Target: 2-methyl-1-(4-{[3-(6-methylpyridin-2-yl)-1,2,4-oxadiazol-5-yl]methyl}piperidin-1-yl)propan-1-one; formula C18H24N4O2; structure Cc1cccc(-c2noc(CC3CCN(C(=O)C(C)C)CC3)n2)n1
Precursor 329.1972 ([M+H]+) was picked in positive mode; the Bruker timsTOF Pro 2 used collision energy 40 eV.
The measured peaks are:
82.0654 36
83.0490 3
92.0499 5
119.0606 6
126.0914 14
134.0717 63
176.0822 3
178.0981 14
185.1076 3
216.1132 4
242.1287 2
259.1562 100
329.1987 4
Collision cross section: 171.3
